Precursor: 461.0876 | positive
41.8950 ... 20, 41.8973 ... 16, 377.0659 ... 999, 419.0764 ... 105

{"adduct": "[M+H]+", "neutral_mass": "460.0794", "candidate_formulas": "C25H16O9 (+1.9 ppm), C13H26ClFO12S (-3.1 ppm), C19H9F5N8O (-3.5 ppm); 210 CHNOPSFCl formulas within 5 ppm", "formula": "C25H16O9", "fragments": "419.0764 C23H15O8+, 377.0659 C21H13O7+", "rdbe": "18", "class": "Organoheterocyclic compounds > Benzopyrans > 1-benzopyrans", "name": "5-Carboxyfluorescein diacetate", "smiles": "CC(=O)Oc1ccc2c(c1)Oc1cc(OC(C)=O)ccc1C21OC(=O)c2cc(C(=O)O)ccc21", "instrument": "Orbitrap ID-X", "collision_energy": "30% (normalized)"}
